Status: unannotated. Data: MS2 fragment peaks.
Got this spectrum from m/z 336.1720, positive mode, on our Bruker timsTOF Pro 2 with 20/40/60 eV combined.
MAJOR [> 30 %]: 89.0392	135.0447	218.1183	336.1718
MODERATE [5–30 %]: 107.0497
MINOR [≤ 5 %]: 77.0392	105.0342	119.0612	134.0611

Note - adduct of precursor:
[M+H]+
Which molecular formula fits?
C20H21N3O2
Moieties:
amide; alcohol; benzene ring; piperidine; imidazole
Assigned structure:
O=C(c1cccc(CO)c1)N1CCCC(n2cnc3ccccc32)C1
